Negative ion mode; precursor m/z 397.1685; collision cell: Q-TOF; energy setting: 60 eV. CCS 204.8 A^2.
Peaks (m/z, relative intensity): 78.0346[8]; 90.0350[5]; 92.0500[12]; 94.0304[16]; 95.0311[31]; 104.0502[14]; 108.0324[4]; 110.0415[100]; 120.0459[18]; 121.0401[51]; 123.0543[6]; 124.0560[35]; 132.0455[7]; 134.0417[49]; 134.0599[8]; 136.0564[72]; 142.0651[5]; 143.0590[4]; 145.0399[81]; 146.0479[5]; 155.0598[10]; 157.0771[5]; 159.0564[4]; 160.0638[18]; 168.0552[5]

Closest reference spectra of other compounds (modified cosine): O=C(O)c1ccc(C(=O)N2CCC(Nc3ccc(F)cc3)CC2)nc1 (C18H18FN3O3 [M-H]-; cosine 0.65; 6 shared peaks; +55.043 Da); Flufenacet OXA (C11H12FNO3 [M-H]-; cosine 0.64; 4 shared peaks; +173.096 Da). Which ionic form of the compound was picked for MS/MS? [M-H]-. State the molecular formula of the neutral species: C21H23FN4O3. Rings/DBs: 12. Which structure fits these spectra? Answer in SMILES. O=C(O)c1ccc(C(=O)NC2(CN3CCN(c4ccc(F)cc4)CC3)CC2)nc1.
